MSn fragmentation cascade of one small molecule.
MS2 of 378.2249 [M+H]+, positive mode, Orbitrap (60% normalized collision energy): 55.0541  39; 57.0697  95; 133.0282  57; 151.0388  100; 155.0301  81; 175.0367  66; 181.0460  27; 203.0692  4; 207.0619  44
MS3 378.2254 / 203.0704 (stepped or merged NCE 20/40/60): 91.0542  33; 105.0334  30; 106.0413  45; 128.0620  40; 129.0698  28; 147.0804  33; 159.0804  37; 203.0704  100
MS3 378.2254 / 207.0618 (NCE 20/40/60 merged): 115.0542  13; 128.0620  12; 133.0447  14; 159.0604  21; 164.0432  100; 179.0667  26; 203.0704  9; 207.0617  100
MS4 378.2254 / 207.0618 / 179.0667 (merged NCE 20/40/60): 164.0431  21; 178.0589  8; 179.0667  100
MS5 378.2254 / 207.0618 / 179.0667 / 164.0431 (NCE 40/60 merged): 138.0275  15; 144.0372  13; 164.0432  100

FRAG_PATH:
C19H31F3NO3+, minus C7H20F3N gives C12H11O3+
C19H31F3NO3+, minus C7H22FNO2 gives C12H9F2O+, minus CO gives C11H9F2+, minus CH3 gives C10H6F2+
FORMULA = C19H30F3NO3
SMILES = CCCCCCCOc1ccc(CCC(N)(CO)CO)cc1C(F)(F)F
NAME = Amiselimod
